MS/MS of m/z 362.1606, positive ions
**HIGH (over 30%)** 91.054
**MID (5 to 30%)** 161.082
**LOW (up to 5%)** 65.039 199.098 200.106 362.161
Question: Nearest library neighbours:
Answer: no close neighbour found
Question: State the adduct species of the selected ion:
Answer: [M+H]+
Question: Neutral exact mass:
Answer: 361.1539
Question: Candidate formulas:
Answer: C12H29ClN3O5P (0.0 ppm), C20H19N5O2 (-1.5 ppm), C15H19F4N5O (+2.1 ppm), C13H25F2NO8 (-4.2 ppm), C10H28N5O5PS (-4.3 ppm); 34 CHNOPSFCl formulas within 5 ppm
Question: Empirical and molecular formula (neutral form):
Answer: C20H19N5O2
Question: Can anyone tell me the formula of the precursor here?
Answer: C20H20N5O2+
Question: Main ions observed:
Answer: 199.098 C11H11N4+, 161.082 C8H9N4+, 91.054 C7H7+
Question: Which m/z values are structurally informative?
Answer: 91.054 = benzyl/tropylium
Question: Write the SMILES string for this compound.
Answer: Cc1cc(N2CC3C(=O)N(Cc4ccccc4)C(=O)C3C2)n2nccc2n1
Question: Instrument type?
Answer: Orbitrap ID-X
Question: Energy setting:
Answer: 60% (normalized)
